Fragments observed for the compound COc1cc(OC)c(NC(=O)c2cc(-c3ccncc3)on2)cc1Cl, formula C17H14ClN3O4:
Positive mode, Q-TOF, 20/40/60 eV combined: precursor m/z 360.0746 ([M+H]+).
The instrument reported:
+++ (30-100%): 147.0562	360.0750
++ (5-30%): 79.0426	119.0612	296.1038	301.0622	324.0988	329.0573
+ (0-5%): 80.0500	92.0502	120.0455	345.0523
CCS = 200.1
